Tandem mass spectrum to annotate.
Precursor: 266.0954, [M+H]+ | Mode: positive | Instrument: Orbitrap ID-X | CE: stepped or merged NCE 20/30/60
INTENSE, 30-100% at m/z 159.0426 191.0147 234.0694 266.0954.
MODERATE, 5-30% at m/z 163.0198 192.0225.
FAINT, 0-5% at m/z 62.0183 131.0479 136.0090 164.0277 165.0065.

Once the [M+H]+ adduct is accounted for, M = 266.0954 - 1.0073 = 265.0881 Da.
With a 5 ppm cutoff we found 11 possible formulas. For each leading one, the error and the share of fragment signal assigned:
C11H17ClFNO3 +0.1 ppm, 55%
C12H15N3O2S -1.4 ppm, 99%
C6H14F3N3O5 -1.6 ppm, 81%
C9H13F2N3O4 +2.7 ppm, 84%
C7H15F4N3OS +3.5 ppm, 98%
Result: C12H15N3O2S explains the most MS/MS signal at -1.4 ppm, RDBE 7.
Sub-formulas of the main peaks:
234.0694 C11H12N3OS+, loss of methanol (CH4O)
192.0225 C8H6N3OS+, loss of C4H10O
191.0147 C8H5N3OS+, loss of C4H11O
163.0198 C7H5N3S+, loss of C5H11O2
159.0426 C8H5N3O+, loss of C4H11OS
Structural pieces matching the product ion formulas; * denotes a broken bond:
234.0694 *C(=O)Nc1nc2ccc(SCCC)cc2[nH]1
192.0225 *Sc1ccc2nc(NC(*)=O)[nH]c2c1
191.0147 *Sc1ccc2nc(NC(*)=O)[nH]c2c1
163.0198 *Nc1nc2ccc(S*)cc2[nH]1
The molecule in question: albendazole (C12H15N3O2S), SMILES c1(SCCC)ccc2nc(NC(=O)OC)[nH]c2c1.
